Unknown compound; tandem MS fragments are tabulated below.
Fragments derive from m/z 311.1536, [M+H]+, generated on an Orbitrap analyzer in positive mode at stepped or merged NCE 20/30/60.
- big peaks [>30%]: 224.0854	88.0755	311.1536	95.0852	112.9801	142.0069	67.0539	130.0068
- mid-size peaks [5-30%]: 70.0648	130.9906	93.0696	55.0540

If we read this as [M+H]+, the neutral should be 311.1536 - 1.0073 = 310.1463 Da.
14 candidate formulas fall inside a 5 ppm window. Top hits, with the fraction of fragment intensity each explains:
C14H22N4O2S -0.1 ppm, 100%
C13H24ClFN2O3 +1.2 ppm, 99%
C12H24FN2O4P +1.8 ppm, 100%
C11H20F2N4O4 +3.4 ppm, 83%
Equal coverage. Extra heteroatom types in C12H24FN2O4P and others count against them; C14H22N4O2S stands (-0.1 ppm, RDBE 6).
Fragments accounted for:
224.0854 C10H14N3OS+, loss of morpholine (C4H9NO)
142.0069 C4H4N3OS+, loss of C10H19NO
130.0068 C3H4N3OS+, loss of C11H19NO
112.9801 C3HN2OS+, loss of C11H22N2O
95.0852 C7H11+, loss of C7H12N4O2S
88.0755 C4H10NO+, loss of C10H13N3OS
67.0539 C5H7+, loss of C9H16N4O2S
Fragment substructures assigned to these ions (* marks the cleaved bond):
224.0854 *C1(CNC(=O)c2cnsn2)CCCCC1
142.0069 *CNC(=O)c1cnsn1
130.0068 *NC(=O)c1cnsn1
112.9801 *C(=O)c1cnsn1
Assigned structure O=C(NCC1(N2CCOCC2)CCCCC1)c1cnsn1; molecular formula C14H22N4O2S.
